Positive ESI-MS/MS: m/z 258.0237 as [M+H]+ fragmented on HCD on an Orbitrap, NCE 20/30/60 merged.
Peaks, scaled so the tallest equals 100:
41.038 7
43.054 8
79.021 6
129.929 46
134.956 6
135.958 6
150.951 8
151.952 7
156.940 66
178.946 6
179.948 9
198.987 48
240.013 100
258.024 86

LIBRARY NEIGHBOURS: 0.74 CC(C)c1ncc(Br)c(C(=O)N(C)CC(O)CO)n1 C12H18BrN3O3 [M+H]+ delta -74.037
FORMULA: C9H12BrN3O
PRECURSOR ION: C9H13BrN3O+
SMILES: CNC(=O)c1nc(C(C)C)ncc1Br
NAME: 5-bromo-N-methyl-2-propan-2-ylpyrimidine-4-carboxamide
